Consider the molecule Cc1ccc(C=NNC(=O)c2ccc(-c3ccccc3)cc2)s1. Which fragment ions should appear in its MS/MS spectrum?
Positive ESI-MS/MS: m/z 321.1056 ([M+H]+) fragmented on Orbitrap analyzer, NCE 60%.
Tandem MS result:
│ Ion m/z │ Int. (%) │ annotation │
│ 196.0755 │ 6 │ C13H10NO+ │
│ 181.0646 │ 100 │ C13H9O+ │
│ 180.0807 │ 8 │ C13H10N+ │
│ 171.0803 │ 7 │  │
│ 169.0646 │ 3 │  │
│ 155.0852 │ 16 │ C12H11+ │
│ 153.0696 │ 100 │ C12H9+ │
│ 152.0618 │ 31 │ C12H8+ │
│ 124.0212 │ 76 │ C6H6NS+ │
│ 122.0055 │ 4 │ C6H4NS+ │
│ 97.0103 │ 41 │ C5H5S+ │
│ 80.0491 │ 5 │  │
│ 53.0384 │ 12 │  │
